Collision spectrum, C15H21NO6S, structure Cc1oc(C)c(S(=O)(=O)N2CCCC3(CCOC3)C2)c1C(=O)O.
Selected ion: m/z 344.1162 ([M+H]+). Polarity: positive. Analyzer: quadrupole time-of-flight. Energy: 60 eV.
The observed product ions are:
**over 30%** 77.0393 [C6H5+] 79.0548 [C6H7+] 82.0657 [C5H8N+] 83.0733 [C5H9N+] 91.0550 [C7H7+] 94.0654 [C6H8N+] 94.9953 96.0812 [C6H10N+] 108.0813 [C7H10N+] 109.0889 [C7H11N+] 110.0963 [C7H12N+] 111.0683 [C6H9NO+] 126.9852 [C5H3O2S+] 138.0923 [C8H12NO+] 150.9853 [C7H3O2S+] 187.0061 [C7H7O4S+]
CCS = 170.3
